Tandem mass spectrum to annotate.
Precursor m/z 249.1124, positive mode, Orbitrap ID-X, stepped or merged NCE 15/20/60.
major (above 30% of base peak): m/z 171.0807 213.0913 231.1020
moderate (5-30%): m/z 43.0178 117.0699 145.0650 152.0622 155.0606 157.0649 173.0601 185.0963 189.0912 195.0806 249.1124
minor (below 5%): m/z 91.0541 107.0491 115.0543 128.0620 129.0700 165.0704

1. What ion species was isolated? [M+H]+
2. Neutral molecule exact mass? 248.1049
3. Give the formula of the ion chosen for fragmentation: C14H17O4+
4. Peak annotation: 231.1020 C14H15O3+; 213.0913 C14H13O2+; 195.0806 C14H11O+; 189.0912 C12H13O2+; 185.0963 C13H13O+; 173.0601 C11H9O2+; 171.0807 C12H11O+; 43.0178 C2H3O+
5. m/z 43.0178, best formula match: C2H3O+
6. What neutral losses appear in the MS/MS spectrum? H2O (water) to 231.1020; H4O2 (two waters) to 213.0913
7. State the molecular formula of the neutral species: C14H16O4
8. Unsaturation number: 7
9. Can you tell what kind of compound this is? Benzopyrans / 2-benzopyrans
10. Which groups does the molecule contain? lactone; ketone; phenol; benzene ring
11. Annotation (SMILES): CC(=O)CCCC1Cc2cccc(O)c2C(=O)O1
12. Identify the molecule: 3-(4-Oxopentyl)-8-hydroxy-3,4-dihydro-1H-2-benzopyran-1-one
13. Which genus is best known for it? Penicillium
